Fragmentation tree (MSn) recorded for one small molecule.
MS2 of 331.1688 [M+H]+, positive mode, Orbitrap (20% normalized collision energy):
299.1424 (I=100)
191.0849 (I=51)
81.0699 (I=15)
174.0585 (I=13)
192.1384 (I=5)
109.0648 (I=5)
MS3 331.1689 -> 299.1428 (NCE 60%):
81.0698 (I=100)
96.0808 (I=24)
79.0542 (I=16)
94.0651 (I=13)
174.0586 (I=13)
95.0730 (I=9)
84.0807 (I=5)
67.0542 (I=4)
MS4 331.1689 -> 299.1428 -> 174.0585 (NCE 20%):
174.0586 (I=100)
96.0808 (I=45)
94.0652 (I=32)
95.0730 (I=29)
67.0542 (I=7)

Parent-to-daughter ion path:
C15H27N2O4S+ -(CH4O)-> C14H23N2O3S+ -(C7H11NO)-> C7H12NO2S+
FORMULA	C15H26N2O4S
SMILES	COC1(CNC(=O)C2CC=CCC2)CCN(S(C)(=O)=O)CC1
